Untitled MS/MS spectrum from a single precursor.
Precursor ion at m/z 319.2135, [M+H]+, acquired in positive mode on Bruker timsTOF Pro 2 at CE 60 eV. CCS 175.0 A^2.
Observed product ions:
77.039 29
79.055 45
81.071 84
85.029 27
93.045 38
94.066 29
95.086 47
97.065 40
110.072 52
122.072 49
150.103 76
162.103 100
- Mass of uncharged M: 318.2056
- The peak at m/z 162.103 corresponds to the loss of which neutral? C8H15NO2
- Provide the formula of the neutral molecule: C17H26N4O2
- What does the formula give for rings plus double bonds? 7
- Which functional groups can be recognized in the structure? amide
- Structure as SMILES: C1(c2nnc(CNC(=O)CCC3CCCCO3)n2C2CC2)CC1
